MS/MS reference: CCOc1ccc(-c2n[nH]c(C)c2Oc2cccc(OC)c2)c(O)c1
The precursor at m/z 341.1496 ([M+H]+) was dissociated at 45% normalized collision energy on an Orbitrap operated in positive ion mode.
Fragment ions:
190.073 | 999 "C10H10N2O2+"; 218.105 | 523 "C12H14N2O2+"; 147.044 | 272; 161.059 | 119
175.075 | 96; 242.081 | 75; 161.071 | 69 "C9H9N2O+"; 189.066 | 66 "C10H9N2O2+"
